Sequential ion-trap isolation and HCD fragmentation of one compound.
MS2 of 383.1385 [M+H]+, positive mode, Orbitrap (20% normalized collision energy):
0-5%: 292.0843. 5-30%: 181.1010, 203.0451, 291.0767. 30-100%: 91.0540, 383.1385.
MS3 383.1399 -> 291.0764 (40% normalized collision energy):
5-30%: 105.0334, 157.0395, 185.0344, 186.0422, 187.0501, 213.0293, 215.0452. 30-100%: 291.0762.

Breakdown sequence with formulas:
C24H19N2O3+ -(C7H8)-> C17H11N2O3+
1. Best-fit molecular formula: C24H18N2O3
2. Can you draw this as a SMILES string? N#Cc1c[nH]c2cc(OCc3ccccc3)c(OCc3ccccc3)cc2c1=O
